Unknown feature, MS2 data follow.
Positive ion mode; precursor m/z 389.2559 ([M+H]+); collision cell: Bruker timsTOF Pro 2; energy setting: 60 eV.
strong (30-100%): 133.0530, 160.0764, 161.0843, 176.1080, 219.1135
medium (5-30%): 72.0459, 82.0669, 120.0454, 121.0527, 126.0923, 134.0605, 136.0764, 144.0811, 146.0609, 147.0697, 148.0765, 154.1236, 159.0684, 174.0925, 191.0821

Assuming [M+H]+, subtracting the adduct gives 389.2559 - 1.0073 = 388.2486 Da for the neutral.
A 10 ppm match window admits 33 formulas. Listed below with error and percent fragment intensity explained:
C21H32N4O3 +3.0 ppm, 90%
C15H33N8O2P +5.7 ppm, 82%
C16H30F2N8O -6.3 ppm, 85%
C26H32N2O -7.3 ppm, 82%
C17H28N10O +10.0 ppm, 90%
Both C21H32N4O3 and C17H28N10O annotate the same product ions, yet the formula is C21H32N4O3 (+3.0 ppm, RDBE 8).
Product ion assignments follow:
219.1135 C12H15N2O2+, loss of C9H18N2O
191.0821 C10H11N2O2+, loss of C11H22N2O
176.1080 C11H14NO+, loss of C10H19N3O2
174.0925 C11H12NO+, loss of C10H21N3O2
160.0764 C10H10NO+, loss of C11H23N3O2
134.0605 C8H8NO+, loss of C13H25N3O2
120.0454 C7H6NO+, loss of C14H27N3O2
82.0669 C5H8N+, loss of C16H25N3O3
72.0459 C3H6NO+, loss of C18H27N3O2
We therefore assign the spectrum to COc1ccccc1N1CCC(NC(=O)N2CCC(CC(=O)N(C)C)CC2)C1, a compound of formula C21H32N4O3.
